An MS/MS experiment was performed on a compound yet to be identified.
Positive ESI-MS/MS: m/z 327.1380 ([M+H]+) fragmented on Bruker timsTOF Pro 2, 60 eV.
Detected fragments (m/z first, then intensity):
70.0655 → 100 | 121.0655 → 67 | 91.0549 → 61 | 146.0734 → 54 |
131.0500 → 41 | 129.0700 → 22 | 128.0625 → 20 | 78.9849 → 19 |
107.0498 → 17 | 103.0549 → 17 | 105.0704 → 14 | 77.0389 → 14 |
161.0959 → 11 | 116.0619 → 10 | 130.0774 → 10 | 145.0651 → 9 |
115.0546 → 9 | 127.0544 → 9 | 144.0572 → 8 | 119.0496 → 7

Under [M+H]+, neutral M equals 327.1380 - 1.0073 = 326.1307 Da.
Mass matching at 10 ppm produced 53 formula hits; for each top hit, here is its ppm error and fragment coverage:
C13H16F2N6O2 +1.4 ppm, 96%
C15H22N2O4S +2.1 ppm, 100%
C18H19ClN4 +2.8 ppm, 96%
m/z 78.9849 fits C15H22N2O4S (as CH3O2S+) and rules out C18H19ClN4.
Looks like C15H22N2O4S is the answer: fragments fit, +2.1 ppm, RDBE 6.
Product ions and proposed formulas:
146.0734 C10H10O+, loss of C5H13N2O3S
131.0500 C9H7O+, loss of C6H16N2O3S
129.0700 C10H9+, loss of C5H14N2O4S
128.0625 C10H8+, loss of C5H15N2O4S
121.0655 C8H9O+, loss of C7H14N2O3S
107.0498 C7H7O+, loss of C8H16N2O3S
91.0549 C7H7+, loss of C8H16N2O4S; benzyl/tropylium
78.9849 CH3O2S+, loss of C14H20N2O2
70.0655 C4H8N+, loss of C11H15NO4S; pyrrolinium (proline/pyrrolidine immonium)
Fragment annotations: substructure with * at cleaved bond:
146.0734 *CCC(*)c1ccc(OC)cc1
131.0500 *CC(*)c1ccc(OC)cc1
121.0655 *C(*)c1ccc(OC)cc1
107.0498 *c1ccc(OC)cc1
Thus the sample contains N-(2-methanesulfonylethyl)-2-(4-methoxyphenyl)pyrrolidine-1-carboxamide (C15H22N2O4S), drawn as COc1ccc(C2CCCN2C(=O)NCCS(C)(=O)=O)cc1.
Closely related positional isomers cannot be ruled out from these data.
